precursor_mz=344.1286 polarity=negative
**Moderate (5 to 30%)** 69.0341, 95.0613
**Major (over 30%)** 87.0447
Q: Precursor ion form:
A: [M-H]-
Q: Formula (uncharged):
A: C14H23N3O5S
Q: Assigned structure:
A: CCn1cc(S(=O)(=O)N2CCC(O)(C(C)(C)C(=O)O)CC2)cn1
Q: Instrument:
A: Orbitrap ID-X
Q: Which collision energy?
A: NCE 60
